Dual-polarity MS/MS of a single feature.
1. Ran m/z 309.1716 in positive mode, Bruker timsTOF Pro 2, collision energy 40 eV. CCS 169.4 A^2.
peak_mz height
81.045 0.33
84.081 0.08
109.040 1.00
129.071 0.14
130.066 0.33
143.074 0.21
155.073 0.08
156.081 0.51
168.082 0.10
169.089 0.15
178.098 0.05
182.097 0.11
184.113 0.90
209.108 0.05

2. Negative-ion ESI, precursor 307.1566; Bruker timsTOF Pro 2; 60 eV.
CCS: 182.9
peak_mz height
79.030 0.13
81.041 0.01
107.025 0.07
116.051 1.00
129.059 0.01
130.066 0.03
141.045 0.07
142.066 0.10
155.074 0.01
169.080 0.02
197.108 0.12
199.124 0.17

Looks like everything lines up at 308.1643 from 309.1716 as [M+H]+, 308.1639 from 307.1566 as [M-H]- neutral.
1. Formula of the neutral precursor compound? C18H20N4O
2. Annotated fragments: from the [M+H]+ precursor, 184.113 C13H14N+; 156.081 C11H10N+; 130.066 C9H8N+; 109.040 C5H5N2O+; 81.045 C4H5N2+
3. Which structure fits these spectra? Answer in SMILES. O=C(Cc1ncc[nH]1)N1CCCCC1c1cc2ccccc2[nH]1
